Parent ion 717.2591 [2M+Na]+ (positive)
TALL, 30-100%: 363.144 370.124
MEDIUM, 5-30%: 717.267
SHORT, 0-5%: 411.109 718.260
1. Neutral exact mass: 347.1344
2. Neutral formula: C16H20F3NO4
3. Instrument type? Bruker timsTOF Pro 2
4. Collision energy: 20 eV
5. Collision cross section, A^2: 259.3
